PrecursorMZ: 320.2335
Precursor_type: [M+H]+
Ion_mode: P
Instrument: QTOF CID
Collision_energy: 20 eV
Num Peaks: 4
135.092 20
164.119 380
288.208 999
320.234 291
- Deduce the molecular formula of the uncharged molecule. C18H29N3O2
- Precursor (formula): C18H30N3O2+
- Substructures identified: amide, methoxy, piperidine, imidazole
- Structure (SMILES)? COC1(c2nccn2C)CCN(C(=O)CC2CCCCC2)CC1
